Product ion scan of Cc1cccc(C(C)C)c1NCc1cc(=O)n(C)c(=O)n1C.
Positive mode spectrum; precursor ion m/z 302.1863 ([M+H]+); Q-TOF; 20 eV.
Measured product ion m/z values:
large [above 30% of base peak]: 149.121 [C10H15N+] 260.140 [C14H18N3O2+] 302.187 [C17H24N3O2+]
medium [5-30%]: 134.097 [C9H12N+] 141.067 [C6H9N2O2+] 148.113 [C10H14N+] 154.075 [C7H10N2O2+] 162.129 [C11H16N+] 203.119 214.124 243.150 245.166
